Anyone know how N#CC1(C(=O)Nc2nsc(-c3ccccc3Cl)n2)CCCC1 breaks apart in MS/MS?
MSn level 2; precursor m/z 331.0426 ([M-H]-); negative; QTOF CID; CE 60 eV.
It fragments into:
- 92.051 8 (C6H6N-)
- 94.067 22 (C6H8N-)
- 162.067 100
- 163.075 3
Collision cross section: 182.3
